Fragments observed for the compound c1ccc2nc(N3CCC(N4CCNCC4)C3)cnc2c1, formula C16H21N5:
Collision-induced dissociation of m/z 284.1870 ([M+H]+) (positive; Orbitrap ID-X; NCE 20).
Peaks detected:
over 30%	198.103 [C12H12N3+],284.187 [C16H22N5+]
5 to 30%	99.092 [C5H11N2+]
up to 5%	87.092 [C4H11N2+],200.118 [C12H14N3+]
